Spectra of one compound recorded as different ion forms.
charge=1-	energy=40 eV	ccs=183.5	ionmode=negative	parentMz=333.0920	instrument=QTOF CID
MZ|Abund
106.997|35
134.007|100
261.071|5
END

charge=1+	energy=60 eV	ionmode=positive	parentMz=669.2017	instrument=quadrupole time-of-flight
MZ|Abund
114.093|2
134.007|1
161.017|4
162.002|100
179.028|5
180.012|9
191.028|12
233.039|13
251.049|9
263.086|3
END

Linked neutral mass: 334.0993 from 333.0920 as [M-H]-; 334.0972 from 669.2017 as [2M+H]+
{"formula": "C16H18N2O4S", "fragments": "from the [2M+H]+ precursor, 251.049 C11H11N2O3S+; 191.028 C9H7N2OS+; 179.028 C8H7N2OS+; 162.002 C8H4NOS+; 161.017 C8H5N2S+", "smiles": "O=C(O)CCN(C(=O)c1cccc2scnc12)C1CCOCC1", "name": "3-[1-(1,3-benzothiazol-4-yl)-N-(oxan-4-yl)formamido]propanoic acid"}
